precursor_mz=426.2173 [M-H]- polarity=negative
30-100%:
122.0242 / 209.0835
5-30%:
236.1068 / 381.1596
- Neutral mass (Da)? 427.2260
- Which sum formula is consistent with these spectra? C27H29N3O2
- Annotated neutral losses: C2H7N (dimethylamine or ethylamine) to 381.1596
- Superclass/class: Anilides
- functional_groups: amide; tertiary amine; benzene ring
- What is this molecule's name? Mozavaptan
- Deduced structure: Cc1ccccc1C(=O)Nc1ccc(C(=O)N2CCCC(N(C)C)c3ccccc32)cc1
- Which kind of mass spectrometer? Orbitrap ID-X
- Collision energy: 60% (normalized)
